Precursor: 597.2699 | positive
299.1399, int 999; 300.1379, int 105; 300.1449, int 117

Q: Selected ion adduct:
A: [2M+H]+
Q: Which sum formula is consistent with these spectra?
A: C17H18N2O3
Q: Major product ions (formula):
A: 299.1399 C17H19N2O3+
Q: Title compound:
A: 4-acetamidophenyl N-methyl-N-(4-methylphenyl)carbamate
Q: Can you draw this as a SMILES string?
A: CC(=O)Nc1ccc(OC(=O)N(C)c2ccc(C)cc2)cc1
Q: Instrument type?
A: Bruker timsTOF Pro 2
Q: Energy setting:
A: 20 eV
Q: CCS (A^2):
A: 253.8
